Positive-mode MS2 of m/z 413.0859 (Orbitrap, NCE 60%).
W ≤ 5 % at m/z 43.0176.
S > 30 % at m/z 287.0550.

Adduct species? [M+H]+
Q: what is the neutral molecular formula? C21H16O9
Is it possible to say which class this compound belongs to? Phenylpropanoids and polyketides / Flavonoids
Biosynthetic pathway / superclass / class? Shikimates and Phenylpropanoids > Flavonoids
Q: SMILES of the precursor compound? c1(OC(C)=O)cc(O)c2c(=O)c(OC(C)=O)c(-c3ccc(OC(C)=O)cc3)oc2c1
Chemical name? 3,7,4'-Tri-O-Acetyl Kaempferol
